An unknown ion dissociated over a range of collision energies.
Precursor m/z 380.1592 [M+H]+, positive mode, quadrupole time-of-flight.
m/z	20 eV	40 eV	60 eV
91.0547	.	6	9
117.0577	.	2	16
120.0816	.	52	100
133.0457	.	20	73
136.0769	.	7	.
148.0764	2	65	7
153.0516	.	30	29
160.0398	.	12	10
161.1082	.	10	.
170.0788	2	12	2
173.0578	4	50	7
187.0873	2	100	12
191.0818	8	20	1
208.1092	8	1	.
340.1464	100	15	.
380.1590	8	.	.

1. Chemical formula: C19H20F3N3O2
2. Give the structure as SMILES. CNC(=O)c1ccc(CNC(=O)NC(C)c2ccc(C(F)(F)F)cc2)cc1
